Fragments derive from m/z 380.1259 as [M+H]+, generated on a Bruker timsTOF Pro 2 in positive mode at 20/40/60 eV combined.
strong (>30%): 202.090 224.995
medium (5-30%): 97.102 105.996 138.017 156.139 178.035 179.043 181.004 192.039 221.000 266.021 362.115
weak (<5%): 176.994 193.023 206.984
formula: C15H20F3N3O3S
smiles: CC1CCC(NC(=O)CS(=O)Cc2nc(O)cc(C(F)(F)F)n2)CC1
